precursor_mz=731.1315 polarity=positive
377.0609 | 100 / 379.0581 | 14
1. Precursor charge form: [2M+Na]+
2. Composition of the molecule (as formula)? C15H18N2O4S2
3. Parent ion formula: C30H36N4NaO8S4+
4. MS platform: Bruker timsTOF Pro 2
5. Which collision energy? 20/40/60 eV combined
6. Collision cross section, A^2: 250.7
